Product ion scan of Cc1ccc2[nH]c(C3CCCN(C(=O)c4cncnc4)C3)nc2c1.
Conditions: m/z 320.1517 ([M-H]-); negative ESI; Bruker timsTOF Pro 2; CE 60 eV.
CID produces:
	144.069: 1000 [C9H8N2-]
	131.062: 839 [C8H7N2-]
	157.077: 712 [C10H9N2-]
	79.030: 344 [C4H3N2-]
	109.041: 306 [C5H5N2O-]
	183.094: 280 [C12H11N2-]
	130.053: 173 [C8H6N2-]
	171.091: 150 [C11H11N2-]
	95.025: 96
	82.030: 92 [C4H4NO-]
	181.077: 64 [C12H9N2-]
	208.086: 52
	134.037: 43 [C6H4N3O-]
	170.084: 39 [C11H10N2-]
	222.104: 39 [C14H12N3-]
CCS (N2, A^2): 179.2
